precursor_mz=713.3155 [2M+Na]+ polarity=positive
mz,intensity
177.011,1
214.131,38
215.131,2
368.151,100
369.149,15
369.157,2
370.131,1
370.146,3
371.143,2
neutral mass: 345.1623
formula: C17H23N5OS
smiles: CC(NC(=O)NCc1cccnc1N1CCCCC1)c1nccs1
instrument: Bruker timsTOF Pro 2
collision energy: 20/40/60 eV combined
ccs: 265.6
